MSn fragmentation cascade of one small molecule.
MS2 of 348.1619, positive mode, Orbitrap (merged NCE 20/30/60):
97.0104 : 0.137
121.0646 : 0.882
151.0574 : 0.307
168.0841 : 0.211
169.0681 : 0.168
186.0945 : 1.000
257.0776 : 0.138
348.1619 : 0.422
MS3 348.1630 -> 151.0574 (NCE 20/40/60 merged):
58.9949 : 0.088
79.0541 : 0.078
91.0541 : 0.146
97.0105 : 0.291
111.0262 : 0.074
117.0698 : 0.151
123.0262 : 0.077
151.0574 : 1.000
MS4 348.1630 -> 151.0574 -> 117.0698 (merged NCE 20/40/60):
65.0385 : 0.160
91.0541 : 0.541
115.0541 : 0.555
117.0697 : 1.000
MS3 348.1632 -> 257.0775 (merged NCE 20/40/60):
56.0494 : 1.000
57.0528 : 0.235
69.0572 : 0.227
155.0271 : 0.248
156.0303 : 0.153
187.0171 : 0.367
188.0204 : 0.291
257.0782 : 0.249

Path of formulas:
C19H26NO3S+ -(C10H15NO3)-> C9H11S+ -(H2S)-> C9H9+
ADDUCT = [M+H]+
FORMULA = C19H25NO3S
SMILES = COc1ccc(CCC(=O)NCCC(CCO)c2cccs2)cc1
